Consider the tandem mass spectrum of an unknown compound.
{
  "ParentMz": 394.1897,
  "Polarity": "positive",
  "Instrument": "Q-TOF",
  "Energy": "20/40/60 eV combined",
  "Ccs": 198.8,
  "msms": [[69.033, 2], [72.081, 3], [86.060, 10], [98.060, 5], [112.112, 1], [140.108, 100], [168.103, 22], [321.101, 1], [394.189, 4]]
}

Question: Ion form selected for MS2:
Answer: [M+H]+
Question: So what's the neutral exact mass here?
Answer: 393.1819
Question: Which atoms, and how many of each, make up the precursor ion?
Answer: C20H29ClN3O3+
Question: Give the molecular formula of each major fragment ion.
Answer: 168.103 C9H14NO2+, 140.108 C8H14NO+, 98.060 C5H8NO+, 86.060 C4H8NO+
Question: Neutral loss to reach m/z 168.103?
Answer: C11H15ClN2O
Question: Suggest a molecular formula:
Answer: C20H28ClN3O3
Question: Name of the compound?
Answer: 2-chloro-N,N-diethyl-4-[3-methyl-2-(2-oxopyrrolidin-1-yl)butanamido]benzamide
Question: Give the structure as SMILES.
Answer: CCN(CC)C(=O)c1ccc(NC(=O)C(C(C)C)N2CCCC2=O)cc1Cl
